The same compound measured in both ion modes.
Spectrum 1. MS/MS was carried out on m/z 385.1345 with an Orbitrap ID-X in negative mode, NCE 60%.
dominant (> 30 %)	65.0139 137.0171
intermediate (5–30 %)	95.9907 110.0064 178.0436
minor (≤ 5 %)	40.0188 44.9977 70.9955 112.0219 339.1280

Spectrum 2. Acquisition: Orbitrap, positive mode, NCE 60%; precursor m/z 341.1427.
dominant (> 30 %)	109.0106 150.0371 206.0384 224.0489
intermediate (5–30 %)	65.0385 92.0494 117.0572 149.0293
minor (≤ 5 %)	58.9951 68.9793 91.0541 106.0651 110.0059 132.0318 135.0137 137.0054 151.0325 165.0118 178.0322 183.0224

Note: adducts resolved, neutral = 340.1363 from 385.1345 as [M+HCOO]-, 340.1354 from 341.1427 as [M+H]+.
Best-fit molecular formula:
C18H20N4OS
Fragmentation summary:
from the [M+HCOO]- precursor, 178.0436 C8H8N3S-, 110.0064 C5H4NS-, 95.9907 C4H2NS-, 65.0139 C3HN2-
Proposed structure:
Cc1nc(C)c(-c2cc(C(=O)NCCCc3ccccc3)n[nH]2)s1
